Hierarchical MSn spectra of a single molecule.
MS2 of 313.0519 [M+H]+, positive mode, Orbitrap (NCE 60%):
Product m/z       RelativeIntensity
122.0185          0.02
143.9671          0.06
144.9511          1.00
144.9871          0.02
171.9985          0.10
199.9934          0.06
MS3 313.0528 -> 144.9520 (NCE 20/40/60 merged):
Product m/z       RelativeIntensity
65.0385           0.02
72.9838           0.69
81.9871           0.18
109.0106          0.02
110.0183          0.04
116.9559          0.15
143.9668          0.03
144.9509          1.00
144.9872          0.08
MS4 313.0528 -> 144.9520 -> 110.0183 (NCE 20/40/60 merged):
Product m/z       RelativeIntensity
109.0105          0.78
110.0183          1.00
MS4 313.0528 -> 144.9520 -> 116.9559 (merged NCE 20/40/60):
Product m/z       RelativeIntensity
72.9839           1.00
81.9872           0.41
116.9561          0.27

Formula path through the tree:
C12H14ClN4O2S+ -(C7H12N4O)-> C5H2ClOS+ -(CO)-> C4H2ClS+
Identify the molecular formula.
C12H13ClN4O2S
Structure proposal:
CC(Cn1cccn1)(NC(=O)c1cscc1Cl)C(N)=O
